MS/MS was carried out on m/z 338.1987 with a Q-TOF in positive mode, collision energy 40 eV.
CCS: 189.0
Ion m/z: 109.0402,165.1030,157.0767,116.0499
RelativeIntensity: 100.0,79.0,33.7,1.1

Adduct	[M+H]+
Neutral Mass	337.1903
Candidate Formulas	C19H23N5O (+3.4 ppm), C11H24F5N5O (+3.9 ppm), C16H33ClNO2P (-6.9 ppm); 22 CHNOPSFCl formulas within 10 ppm
Formula	C19H23N5O
Precursor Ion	C19H24N5O+
Fragments	165.1030 C9H13N2O+; 157.0767 C10H9N2+; 109.0402 C5H5N2O+
Smiles	Cc1c(C(=O)NCc2ccccc2-c2ncc[nH]2)cnn1CC(C)C
Name	N-{[2-(1H-imidazol-2-yl)phenyl]methyl}-5-methyl-1-(2-methylpropyl)-1H-pyrazole-4-carboxamide
